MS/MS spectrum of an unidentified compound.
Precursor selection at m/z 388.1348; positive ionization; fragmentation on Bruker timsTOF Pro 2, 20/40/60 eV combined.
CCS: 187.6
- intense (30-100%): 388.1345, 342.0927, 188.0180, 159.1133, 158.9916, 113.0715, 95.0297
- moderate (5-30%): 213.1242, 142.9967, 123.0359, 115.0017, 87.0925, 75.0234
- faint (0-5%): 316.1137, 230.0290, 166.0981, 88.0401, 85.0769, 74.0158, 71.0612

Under [M+H]+, neutral M equals 388.1348 - 1.0073 = 387.1275 Da.
We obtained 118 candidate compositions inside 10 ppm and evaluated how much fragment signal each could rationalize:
C13H23F2N3O6S -0.1 ppm, 90%
C16H22FN3O5S +2.9 ppm, 95%
C14H24F3N3O2S2 +3.4 ppm, 91%
Best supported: C16H22FN3O5S, mass error +2.9 ppm, RDBE 7.
Peak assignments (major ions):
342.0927 C14H17FN3O4S+, loss of ethanol (C2H6O)
159.1133 C7H15N2O2+, loss of C9H8FNO3S
158.9916 C6H4FO2S+, loss of C10H19N3O3
113.0715 C5H9N2O+, loss of C11H14FNO4S
95.0297 C6H4F+, loss of C10H19N3O5S
Substructure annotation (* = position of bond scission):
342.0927 *C(=O)N1CCN(C(=O)CCNS(=O)(=O)c2ccc(F)cc2)CC1
159.1133 *N1CCN(C(=O)OCC)CC1
158.9916 *S(=O)(=O)c1ccc(F)cc1
95.0297 *c1ccc(F)cc1
What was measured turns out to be CCOC(=O)N1CCN(C(=O)CCNS(=O)(=O)c2ccc(F)cc2)CC1, i.e. C16H22FN3O5S.
